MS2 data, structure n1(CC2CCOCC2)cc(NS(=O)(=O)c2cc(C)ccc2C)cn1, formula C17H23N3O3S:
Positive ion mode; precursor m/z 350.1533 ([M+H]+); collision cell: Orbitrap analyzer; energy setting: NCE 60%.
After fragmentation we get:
HIGH: 67.0538,69.0695,79.0538,81.0695,97.0644,99.0800
MID: 41.0384,43.0176,55.0539,57.0332,82.0396,82.0647,83.0476,96.0552,126.0910,181.1207
